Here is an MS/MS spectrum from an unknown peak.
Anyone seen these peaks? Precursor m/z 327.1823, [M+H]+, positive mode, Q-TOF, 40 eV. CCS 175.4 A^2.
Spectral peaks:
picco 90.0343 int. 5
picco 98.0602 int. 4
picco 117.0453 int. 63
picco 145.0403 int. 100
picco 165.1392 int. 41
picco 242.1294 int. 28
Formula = C18H22N4O2
Smiles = c1nc(C(=O)N2CCCCC2CN2CCCC2=O)cc2cccn12
